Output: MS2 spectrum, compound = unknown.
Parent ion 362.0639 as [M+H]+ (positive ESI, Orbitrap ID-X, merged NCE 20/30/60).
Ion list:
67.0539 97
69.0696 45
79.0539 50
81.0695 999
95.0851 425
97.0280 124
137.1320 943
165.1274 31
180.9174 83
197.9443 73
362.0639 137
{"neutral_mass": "361.0573", "precursor_ion": "C15H21ClNO3S2+", "fragments": "197.9443 C4H5ClNO2S2+, 180.9174 C4H2ClO2S2+, 137.1320 C10H17+, 95.0851 C7H11+, 81.0695 C6H9+, 79.0539 C6H7+, 69.0696 C5H9+, 67.0539 C5H7+", "formula": "C15H20ClNO3S2", "rdbe": "6", "groups": "amide, sulfonamide, thiophene, aryl chloride", "smiles": "O=C(NS(=O)(=O)c1sccc1Cl)C1CCC2CCCCC2C1"}
